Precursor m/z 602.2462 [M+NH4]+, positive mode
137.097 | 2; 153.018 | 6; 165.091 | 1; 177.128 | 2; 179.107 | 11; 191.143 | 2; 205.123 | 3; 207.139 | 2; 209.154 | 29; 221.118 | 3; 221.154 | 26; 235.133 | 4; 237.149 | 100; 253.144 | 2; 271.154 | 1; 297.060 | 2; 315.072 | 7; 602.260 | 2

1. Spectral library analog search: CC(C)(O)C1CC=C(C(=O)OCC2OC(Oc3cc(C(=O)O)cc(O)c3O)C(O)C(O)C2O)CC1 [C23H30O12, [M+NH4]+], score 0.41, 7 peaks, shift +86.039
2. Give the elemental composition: C27H36O14
3. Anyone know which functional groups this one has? ester, ketone, phenol, alcohol, glycoside, benzene ring
4. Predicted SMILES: CC1(C)C(=O)C(C)(C)C(=O)C(=CC(C)(C)O)C1(O)OC1OC(COC(=O)c2cc(O)c(O)c(O)c2)C(O)C(O)C1O
5. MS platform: Orbitrap ID-X
6. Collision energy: NCE 15%
